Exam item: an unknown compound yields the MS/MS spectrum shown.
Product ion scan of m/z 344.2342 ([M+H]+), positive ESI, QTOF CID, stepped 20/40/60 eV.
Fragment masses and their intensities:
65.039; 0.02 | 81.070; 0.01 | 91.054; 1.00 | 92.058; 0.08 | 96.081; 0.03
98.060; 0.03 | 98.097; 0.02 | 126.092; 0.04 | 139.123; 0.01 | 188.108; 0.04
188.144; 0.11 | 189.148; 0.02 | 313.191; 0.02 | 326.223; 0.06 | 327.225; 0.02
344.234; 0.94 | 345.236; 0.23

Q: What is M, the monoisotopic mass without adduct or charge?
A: 343.2260
Q: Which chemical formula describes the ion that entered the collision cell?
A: C20H30N3O2+
Q: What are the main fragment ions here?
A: 326.223 C20H28N3O+; 188.144 C13H18N+; 188.108 C12H14NO+; 126.092 C7H12NO+; 91.054 C7H7+
Q: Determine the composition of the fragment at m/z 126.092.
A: C7H12NO+
Q: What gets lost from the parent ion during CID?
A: H2O (water) to 326.223
Q: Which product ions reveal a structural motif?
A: 91.054 = benzyl/tropylium
Q: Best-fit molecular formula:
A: C20H29N3O2
Q: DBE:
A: 8
Q: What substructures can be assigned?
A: amide, lactam, tertiary amine, benzene ring, piperidine
Q: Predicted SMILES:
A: CN(CC1CCCCN1Cc1ccccc1)C(=O)C1CCCC(=O)N1
Q: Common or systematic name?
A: (2R)-N-{[(2R)-1-benzylpiperidin-2-yl]methyl}-N-methyl-6-oxopiperidine-2-carboxamide
